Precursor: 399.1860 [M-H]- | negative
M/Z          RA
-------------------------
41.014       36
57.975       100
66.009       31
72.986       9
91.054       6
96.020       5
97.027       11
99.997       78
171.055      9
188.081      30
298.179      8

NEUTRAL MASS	400.1933
FORMULA	C21H28N4O2S
SMILES	CC(C)C1CCC(C(=O)NC(Cc2ccccc2)C(=O)Nc2nncs2)CC1
INSTRUMENT	Orbitrap ID-X
COLLISION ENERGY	NCE 60%
